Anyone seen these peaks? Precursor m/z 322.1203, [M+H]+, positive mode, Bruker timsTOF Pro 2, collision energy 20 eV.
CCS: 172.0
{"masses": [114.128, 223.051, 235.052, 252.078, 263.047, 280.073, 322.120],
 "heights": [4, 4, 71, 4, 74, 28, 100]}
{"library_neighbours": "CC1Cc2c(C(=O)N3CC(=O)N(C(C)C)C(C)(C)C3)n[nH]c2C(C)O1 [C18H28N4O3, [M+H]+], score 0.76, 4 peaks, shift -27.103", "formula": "C13H18F3N3OS", "fragments": "280.073 C10H13F3N3OS+, 263.047 C10H10F3N2OS+, 252.078 C9H13F3N3S+, 235.052 C9H10F3N2S+, 223.051 C8H10F3N2S+, 114.128 C7H16N+", "neutral_losses": "C3H6 (propene) to 280.073", "smiles": "CC(C)N1C(=O)CN(c2ncc(C(F)(F)F)s2)CC1(C)C"}
